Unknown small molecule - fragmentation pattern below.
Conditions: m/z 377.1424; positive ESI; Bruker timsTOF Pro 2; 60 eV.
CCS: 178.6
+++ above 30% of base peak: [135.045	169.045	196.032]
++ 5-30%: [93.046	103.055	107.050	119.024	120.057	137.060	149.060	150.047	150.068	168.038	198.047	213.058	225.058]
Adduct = [M+H]+
Precursor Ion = C18H19F2N4O3+
Formula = C18H18F2N4O3
Rdbe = 11
Smiles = COc1ccc(CCNC(=O)c2ccc3nnc(C(F)F)n3c2)cc1OC
